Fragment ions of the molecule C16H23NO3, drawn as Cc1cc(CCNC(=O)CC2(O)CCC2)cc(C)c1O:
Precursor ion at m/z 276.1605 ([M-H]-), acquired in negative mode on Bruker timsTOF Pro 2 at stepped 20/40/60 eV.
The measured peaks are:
#                  m/z                relative abundance
--------------------------------------------------------
1                  85.066             0.05
2                  134.073            0.03
3                  147.081            0.02
4                  164.108            0.13
5                  190.088            0.03
6                  206.118            1.00
7                  276.161            0.09
